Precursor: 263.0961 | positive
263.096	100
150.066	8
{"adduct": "[M+H]+", "formula": "C12H14N4OS", "fragments": "150.066 C7H8N3O+", "smiles": "CNc1ccc(NC(=O)c2sc(C)nc2C)cn1", "instrument": "Orbitrap ID-X", "collision_energy": "20% (normalized)"}
